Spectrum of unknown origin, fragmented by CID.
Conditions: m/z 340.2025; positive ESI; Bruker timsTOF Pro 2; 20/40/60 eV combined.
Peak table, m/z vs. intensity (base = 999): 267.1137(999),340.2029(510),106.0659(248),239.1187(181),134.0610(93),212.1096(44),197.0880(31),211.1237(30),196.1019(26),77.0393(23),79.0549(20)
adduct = [M+H]+
formula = C20H25N3O2
groups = amide; benzene ring; pyridine
smiles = c1(C(=O)N(C)C(C)C)cc(NC(=O)Cc2ccc(C)nc2)ccc1C
